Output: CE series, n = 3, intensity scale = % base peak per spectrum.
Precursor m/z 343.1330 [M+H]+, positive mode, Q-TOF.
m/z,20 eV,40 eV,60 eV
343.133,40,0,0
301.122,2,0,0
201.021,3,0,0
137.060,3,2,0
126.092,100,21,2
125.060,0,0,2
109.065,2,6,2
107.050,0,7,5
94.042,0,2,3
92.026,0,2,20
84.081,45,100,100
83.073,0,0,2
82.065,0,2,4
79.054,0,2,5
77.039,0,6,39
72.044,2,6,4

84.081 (C5H10N+) becomes the base peak at high energy, while 126.092 (C7H12NO+) holds that role at low energy.
fragments	126.092 C7H12NO+, 92.026 C6H4O+, 84.081 C5H10N+, 77.039 C6H5+
formula	C15H22N2O5S
smiles	COc1ccc(OC)c(S(=O)(=O)NC2CCN(C(C)=O)CC2)c1
